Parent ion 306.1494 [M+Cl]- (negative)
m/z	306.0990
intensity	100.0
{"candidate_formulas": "C15H21N5 (+1.1 ppm), C12H22FN5O (-3.1 ppm)", "formula": "C15H21N5", "instrument": "Orbitrap ID-X", "collision_energy": "30% (normalized)"}
